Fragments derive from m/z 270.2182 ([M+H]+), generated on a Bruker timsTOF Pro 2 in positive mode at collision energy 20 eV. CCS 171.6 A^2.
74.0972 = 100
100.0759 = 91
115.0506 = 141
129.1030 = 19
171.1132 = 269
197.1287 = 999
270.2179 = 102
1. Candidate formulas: C14H27N3O2 (+2.2 ppm), C7H24FN9O (+7.9 ppm)
2. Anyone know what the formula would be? C14H27N3O2
3. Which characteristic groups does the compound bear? amide, urea
4. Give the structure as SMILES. C1CCC(NC(=O)CCNC(=O)N(CC)CC)CC1
5. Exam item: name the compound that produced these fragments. N-cyclohexyl-3-[(diethylcarbamoyl)amino]propanamide
